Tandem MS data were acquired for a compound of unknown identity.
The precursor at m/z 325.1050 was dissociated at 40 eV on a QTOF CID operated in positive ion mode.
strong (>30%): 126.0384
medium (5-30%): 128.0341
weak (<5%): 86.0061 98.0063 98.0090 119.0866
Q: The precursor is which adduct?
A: [M+H]+
Q: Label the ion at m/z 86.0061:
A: C3H4NS+
Q: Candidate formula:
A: C15H20N2O2S2
Q: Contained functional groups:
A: sulfonamide, benzene ring, thiazole
Q: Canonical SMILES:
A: Cc1cc(C)c(S(=O)(=O)NC(C)(C)c2nccs2)c(C)c1
